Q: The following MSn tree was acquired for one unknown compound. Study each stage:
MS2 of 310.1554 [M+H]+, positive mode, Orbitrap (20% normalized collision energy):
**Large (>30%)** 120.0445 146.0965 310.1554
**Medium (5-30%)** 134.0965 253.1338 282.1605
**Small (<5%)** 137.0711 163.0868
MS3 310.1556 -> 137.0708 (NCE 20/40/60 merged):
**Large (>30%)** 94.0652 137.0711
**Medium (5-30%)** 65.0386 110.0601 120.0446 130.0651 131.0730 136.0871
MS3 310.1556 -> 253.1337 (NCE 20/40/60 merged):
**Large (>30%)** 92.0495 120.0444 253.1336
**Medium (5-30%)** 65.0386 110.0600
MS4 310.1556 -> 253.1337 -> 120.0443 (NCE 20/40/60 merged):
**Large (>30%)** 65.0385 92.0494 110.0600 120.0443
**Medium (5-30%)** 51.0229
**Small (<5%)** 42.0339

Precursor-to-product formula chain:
C18H20N3O2+ -(C11H11NO)-> C7H9N2O+
C18H20N3O2+ -(C2H3NO)-> C16H17N2O+ -(C9H11N)-> C7H6NO+
What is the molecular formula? C18H19N3O2. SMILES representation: c1(N2CCN(C(=O)c3ccc(C)nc3)CC2=O)ccc(C)cc1.
